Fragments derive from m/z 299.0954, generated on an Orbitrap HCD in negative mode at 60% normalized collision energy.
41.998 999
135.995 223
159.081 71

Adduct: [M-H]-
Anyone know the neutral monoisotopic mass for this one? 300.1029
Molecular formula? C17H17ClN2O
Which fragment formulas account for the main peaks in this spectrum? 41.998 CNO-
Give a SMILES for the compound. Cc1cc(C)c(C=NNC(=O)c2cccc(Cl)c2)c(C)c1
